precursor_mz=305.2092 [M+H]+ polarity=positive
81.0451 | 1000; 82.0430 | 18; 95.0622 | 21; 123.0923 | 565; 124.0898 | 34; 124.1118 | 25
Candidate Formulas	C17H27F3O (+1.7 ppm), C15H24N6O (+2.5 ppm), C19H28O3 (-6.3 ppm); 13 CHNOPSFCl formulas within 10 ppm
Formula	C15H24N6O
Smiles	CCCn1cc(CN2CCOC(c3nncn3CC)C2)cn1
Name	2-(4-ethyl-4H-1,2,4-triazol-3-yl)-4-[(1-propyl-1H-pyrazol-4-yl)methyl]morpholine
Instrument	Bruker timsTOF Pro 2
Collision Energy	40 eV
Ccs	181.3
